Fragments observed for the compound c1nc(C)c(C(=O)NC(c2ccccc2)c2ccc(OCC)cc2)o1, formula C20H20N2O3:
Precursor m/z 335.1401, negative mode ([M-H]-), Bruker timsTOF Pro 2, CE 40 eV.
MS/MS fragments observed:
mz_array = { 82.030, 92.027, 102.035, 117.022, 118.030, 121.065, 146.062, 195.069, 196.076, 222.056, 223.063, 229.062 };
intensity_array = { 1.00, 0.02, 0.47, 0.03, 0.40, 0.12, 0.03, 0.03, 0.05, 0.07, 0.17, 0.02 };
ann = ["C4H4NO-", "C6H4O-", "C7H4N-", "", "", "C8H9O-", "C9H8NO-", "C13H9NO-", "C13H10NO-", "C14H8NO2-", "C14H9NO2-", "C12H9N2O3-"]
CCS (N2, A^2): 191.4
